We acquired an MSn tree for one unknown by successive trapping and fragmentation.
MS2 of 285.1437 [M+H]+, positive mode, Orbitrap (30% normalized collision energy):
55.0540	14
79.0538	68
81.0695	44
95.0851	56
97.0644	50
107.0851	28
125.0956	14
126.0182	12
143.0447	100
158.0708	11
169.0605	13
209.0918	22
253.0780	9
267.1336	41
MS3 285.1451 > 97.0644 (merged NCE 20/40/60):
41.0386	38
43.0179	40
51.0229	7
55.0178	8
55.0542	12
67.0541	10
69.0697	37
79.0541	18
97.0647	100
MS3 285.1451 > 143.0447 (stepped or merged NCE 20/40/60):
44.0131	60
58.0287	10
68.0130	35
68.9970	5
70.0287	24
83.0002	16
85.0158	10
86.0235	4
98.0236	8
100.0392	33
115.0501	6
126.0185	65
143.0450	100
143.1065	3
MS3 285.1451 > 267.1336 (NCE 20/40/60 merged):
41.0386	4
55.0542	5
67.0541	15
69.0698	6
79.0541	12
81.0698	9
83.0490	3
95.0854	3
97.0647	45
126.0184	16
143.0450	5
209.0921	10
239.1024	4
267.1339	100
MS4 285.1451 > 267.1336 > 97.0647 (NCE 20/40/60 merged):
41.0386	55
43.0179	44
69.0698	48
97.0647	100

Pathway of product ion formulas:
C13H21N2O5+ -(C7H12N2O4)-> C6H9O+
C13H21N2O5+ -(C8H14O2)-> C5H7N2O3+
C13H21N2O5+ -(H2O)-> C13H19N2O4+ -(C7H10N2O3)-> C6H9O+
formula: C13H20N2O5
smiles: COc1cc(C(=O)NC(CCO)C2CCOCC2)on1
